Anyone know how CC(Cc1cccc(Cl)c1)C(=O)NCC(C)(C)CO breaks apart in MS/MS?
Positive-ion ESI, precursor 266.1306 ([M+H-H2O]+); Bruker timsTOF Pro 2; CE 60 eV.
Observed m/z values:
productMz <- c(89.039, 90.047, 99.000, 125.015)
h <- c(0.224, 0.035, 0.112, 1.000)
CCS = 157.7
